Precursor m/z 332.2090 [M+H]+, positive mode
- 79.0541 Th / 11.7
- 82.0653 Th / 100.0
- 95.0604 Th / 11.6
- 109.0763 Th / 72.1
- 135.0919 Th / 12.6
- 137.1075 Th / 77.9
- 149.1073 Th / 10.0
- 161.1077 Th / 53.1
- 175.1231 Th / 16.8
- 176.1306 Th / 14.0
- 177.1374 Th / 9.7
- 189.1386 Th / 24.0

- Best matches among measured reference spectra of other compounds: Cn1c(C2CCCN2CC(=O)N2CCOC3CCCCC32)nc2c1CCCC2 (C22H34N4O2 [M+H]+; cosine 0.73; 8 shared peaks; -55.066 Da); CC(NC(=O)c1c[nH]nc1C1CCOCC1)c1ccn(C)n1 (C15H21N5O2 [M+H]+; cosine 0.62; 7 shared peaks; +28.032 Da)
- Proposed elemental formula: C17H25N5O2
- Report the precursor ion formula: C17H26N5O2+
- Fragment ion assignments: 137.1075 C8H13N2+, 109.0763 C6H9N2+, 82.0653 C5H8N+
- Which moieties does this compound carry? methoxy, tertiary amine, pyrrolidine, imidazole
- SMILES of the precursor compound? COCc1nc(CN2CCCC2c2nc3c(n2C)CCCC3)no1
- Which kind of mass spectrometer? Bruker timsTOF Pro 2
- CE: 60 eV
- CCS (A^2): 174.9
